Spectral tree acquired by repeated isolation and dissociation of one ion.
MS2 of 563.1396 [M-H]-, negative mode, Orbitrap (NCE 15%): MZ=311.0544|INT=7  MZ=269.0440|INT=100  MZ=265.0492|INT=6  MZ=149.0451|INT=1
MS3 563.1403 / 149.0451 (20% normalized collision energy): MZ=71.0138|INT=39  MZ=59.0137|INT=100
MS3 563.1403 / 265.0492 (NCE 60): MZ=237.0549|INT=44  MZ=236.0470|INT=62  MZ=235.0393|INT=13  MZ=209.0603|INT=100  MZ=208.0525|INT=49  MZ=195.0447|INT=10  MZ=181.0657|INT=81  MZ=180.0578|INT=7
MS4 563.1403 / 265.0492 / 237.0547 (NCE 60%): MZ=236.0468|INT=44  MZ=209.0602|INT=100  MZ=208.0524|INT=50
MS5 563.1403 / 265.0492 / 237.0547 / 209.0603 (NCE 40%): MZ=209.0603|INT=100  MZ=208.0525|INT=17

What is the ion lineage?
C26H27O14-, minus C21H18O9 gives C5H9O5-
C26H27O14-, minus C10H18O10 gives C16H9O4-, minus CO gives C15H9O3-, minus CO gives C14H9O2-
Question: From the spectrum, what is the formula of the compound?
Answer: C26H28O14
Question: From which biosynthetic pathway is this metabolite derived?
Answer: Polyketides / Polycyclic aromatic polyketides / Anthraquinones and anthrones
Question: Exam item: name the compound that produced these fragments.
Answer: Lucidin-3-O-primveroside
Question: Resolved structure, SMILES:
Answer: O=C1c2ccccc2C(=O)c2c1cc(OC1OC(COC3OCC(O)C(O)C3O)C(O)C(O)C1O)c(CO)c2O
Question: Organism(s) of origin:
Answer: Rubia tinctorum, Rubia yunnanensis, Rubia wallichiana and 7 more
